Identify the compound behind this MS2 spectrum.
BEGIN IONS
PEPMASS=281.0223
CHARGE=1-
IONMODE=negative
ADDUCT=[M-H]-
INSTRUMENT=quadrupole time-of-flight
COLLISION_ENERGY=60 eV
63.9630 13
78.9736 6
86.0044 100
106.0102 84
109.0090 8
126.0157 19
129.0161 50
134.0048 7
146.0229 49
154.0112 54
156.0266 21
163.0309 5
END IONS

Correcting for [M-H]-, the parent compound comes out at 281.0223 + 1.0073 = 282.0296 Da.
At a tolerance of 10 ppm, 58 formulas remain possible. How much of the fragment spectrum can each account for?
C7H3F5N6O +2.6 ppm, 95%
C9H9F3N2O3S +3.5 ppm, 100%
C9H12F2N2O2S2 -4.4 ppm, 97%
Formula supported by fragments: C9H9F3N2O3S, +3.5 ppm, RDBE 5.
Diagnostic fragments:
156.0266 C7H4F2NO-, loss of C2H4FNO2S
154.0112 C7H2F2NO-, loss of C2H6FNO2S
146.0229 C6H3F3N-, loss of C3H5NO3S
126.0157 C6H2F2N-, loss of C3H6FNO3S
106.0102 C6HFN-, loss of C3H7F2NO3S
Portions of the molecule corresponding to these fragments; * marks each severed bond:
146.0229 *Nc1ccc(F)c(F)c1F
The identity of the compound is CS(=O)(=O)NCC(=O)Nc1ccc(F)c(F)c1F, formula C9H9F3N2O3S.
